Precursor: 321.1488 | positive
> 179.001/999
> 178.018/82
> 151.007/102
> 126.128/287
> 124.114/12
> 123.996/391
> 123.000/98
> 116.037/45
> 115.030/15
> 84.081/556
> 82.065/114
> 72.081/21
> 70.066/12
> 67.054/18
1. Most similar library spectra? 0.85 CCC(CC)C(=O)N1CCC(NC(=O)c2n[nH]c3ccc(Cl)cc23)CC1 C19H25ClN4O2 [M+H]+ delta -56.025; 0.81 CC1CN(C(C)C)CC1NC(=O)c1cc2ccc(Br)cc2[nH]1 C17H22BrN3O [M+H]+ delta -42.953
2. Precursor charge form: [M+H]+
3. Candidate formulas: C13H24N2O5S (+2.9 ppm), C16H21ClN4O (+3.5 ppm), C8H22F2N6O3S (-8.4 ppm); 45 CHNOPSFCl formulas within 10 ppm
4. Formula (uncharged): C16H21ClN4O
5. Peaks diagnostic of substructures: 84.081 = tetrahydropyridinium (piperidine type)
6. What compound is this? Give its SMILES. CC(C)N1CCC(NC(=O)c2n[nH]c3ccc(Cl)cc23)CC1
7. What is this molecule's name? 5-chloro-N-[1-(propan-2-yl)piperidin-4-yl]-1H-indazole-3-carboxamide
8. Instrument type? Bruker timsTOF Pro 2
9. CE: 60 eV
10. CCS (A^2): 177.1
